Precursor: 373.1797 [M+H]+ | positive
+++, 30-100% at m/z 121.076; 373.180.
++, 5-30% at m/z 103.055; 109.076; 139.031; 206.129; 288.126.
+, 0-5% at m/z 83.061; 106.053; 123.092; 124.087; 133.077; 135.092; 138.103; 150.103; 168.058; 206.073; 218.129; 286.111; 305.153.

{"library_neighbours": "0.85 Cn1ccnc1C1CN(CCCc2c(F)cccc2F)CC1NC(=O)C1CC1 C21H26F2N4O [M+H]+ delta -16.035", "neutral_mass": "372.1717", "formula": "C20H25ClN4O", "fragments": "206.129 C11H16N3O+; 139.031 C8H8Cl+; 121.076 C7H9N2+", "smiles": "Cn1ccnc1C1CN(CCc2ccc(Cl)cc2)CC1NC(=O)C1CC1", "instrument": "Bruker timsTOF Pro 2", "collision_energy": "stepped 20/40/60 eV", "ccs": "187.8"}
